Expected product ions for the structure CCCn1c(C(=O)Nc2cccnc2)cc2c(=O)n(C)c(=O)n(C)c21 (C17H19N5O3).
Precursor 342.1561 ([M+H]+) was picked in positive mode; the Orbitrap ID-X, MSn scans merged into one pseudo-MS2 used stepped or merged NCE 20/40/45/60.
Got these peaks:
66.0337 (6), 78.0337 (6, C5H4N+), 79.0415 (5, C5H5N+), 93.0446 (5, C5H5N2+), 95.0602 (7, C5H7N2+), 121.0394 (72, C6H5N2O+), 137.1071 (4), 206.0559 (17, C9H8N3O3+), 222.1237 (15, C11H16N3O2+), 248.1029 (23, C12H14N3O3+), 342.1557 (100, C17H20N5O3+)
